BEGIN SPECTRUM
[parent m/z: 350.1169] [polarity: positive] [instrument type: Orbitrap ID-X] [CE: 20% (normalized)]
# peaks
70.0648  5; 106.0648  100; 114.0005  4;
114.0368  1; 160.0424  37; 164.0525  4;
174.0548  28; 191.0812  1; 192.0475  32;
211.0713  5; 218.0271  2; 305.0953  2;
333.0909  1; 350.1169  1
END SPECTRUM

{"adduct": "[M+H]+", "formula": "C16H19N3O4S", "groups": "carboxylic acid, amide, lactam, primary amine, thioether, benzene ring", "name": "Ampicillin", "smiles": "CC1(C)SC2C(NC(=O)C(N)c3ccccc3)C(=O)N2C1C(=O)O"}
